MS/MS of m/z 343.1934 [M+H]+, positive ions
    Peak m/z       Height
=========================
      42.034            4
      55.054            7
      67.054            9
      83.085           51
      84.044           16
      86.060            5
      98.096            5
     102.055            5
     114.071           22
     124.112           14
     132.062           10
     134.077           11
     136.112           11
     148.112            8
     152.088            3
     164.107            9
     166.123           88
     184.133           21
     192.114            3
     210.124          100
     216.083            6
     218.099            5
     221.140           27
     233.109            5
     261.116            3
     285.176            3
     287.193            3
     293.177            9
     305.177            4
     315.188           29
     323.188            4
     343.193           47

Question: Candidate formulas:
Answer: C13H31ClN4O2S (+1.5 ppm), C16H24F2N4O2 (-1.8 ppm), C15H28F2O6 (+2.1 ppm); 21 CHNOPSFCl formulas within 5 ppm
Question: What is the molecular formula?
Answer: C16H24F2N4O2
Question: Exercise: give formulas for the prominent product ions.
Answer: 221.140 C11H17N4O+, 114.071 C6H9FN+, 83.085 C6H11+
Question: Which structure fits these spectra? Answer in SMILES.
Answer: Cc1c(C(=O)N2CCC(F)(F)C(CO)C2)nnn1CC1CCCC1
Question: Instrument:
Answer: Orbitrap ID-X
Question: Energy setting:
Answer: NCE 30
